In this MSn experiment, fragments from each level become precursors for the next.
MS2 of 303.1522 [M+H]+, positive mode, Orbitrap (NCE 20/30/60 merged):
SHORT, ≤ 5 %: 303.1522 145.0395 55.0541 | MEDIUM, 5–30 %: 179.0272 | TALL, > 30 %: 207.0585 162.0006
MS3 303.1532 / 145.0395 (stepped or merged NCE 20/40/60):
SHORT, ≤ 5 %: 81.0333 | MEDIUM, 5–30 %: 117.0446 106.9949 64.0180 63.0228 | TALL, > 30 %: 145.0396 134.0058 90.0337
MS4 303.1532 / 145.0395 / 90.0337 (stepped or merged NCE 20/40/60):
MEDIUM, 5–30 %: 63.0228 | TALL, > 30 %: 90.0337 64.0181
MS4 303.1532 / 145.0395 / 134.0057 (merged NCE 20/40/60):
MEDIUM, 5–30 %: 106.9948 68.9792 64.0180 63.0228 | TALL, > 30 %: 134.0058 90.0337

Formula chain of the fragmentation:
C17H23N2OS+, minus C9H18S gives C8H5N2O+, minus C2HNO gives C6H4N+
{"formula": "C17H22N2OS", "smiles": "CCSc1nc2ccccc2c(=O)n1C1CCC(C)CC1"}
